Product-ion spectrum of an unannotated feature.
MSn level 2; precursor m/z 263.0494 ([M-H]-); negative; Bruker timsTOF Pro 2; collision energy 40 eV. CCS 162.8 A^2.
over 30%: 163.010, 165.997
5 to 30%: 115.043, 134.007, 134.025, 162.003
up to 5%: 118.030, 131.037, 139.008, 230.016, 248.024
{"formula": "C12H12N2O3S", "smiles": "Cc1cc(C(=O)Nc2cccc(S(C)=O)c2)on1"}
